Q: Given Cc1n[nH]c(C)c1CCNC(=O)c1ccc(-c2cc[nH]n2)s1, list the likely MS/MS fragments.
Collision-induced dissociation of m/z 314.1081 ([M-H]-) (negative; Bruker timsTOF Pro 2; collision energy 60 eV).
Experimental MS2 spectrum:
big peaks [> 30 %]:
91.030 [C5H3N2-]	148.009 [C7H4N2S-]	149.018 [C7H5N2S-]
mid-size peaks [5–30 %]:
115.030	121.011
small peaks [≤ 5 %]:
65.014 [C3HN2-]	120.006	147.002 [C7H3N2S-]	162.025
Ion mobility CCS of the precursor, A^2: 178.3
